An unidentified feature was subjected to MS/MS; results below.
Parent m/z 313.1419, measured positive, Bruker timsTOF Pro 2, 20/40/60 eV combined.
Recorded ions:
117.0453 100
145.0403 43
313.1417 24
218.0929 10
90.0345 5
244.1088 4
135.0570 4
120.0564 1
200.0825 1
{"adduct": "[M+H]+", "neutral_mass": "312.1335", "precursor_ion": "C15H17N6O2+", "fragments": "244.1088 C13H14N3O2+; 218.0929 C11H12N3O2+; 145.0403 C8H5N2O+; 135.0570 C7H7N2O+; 117.0453 C7H5N2+; 90.0345 C6H4N+", "formula": "C15H16N6O2", "rdbe": "11", "groups": "amide; methoxy; pyridine; pyrrolidine", "smiles": "COC1CC(c2ncn[nH]2)N(C(=O)c2ccc3cc[nH]c3n2)C1"}
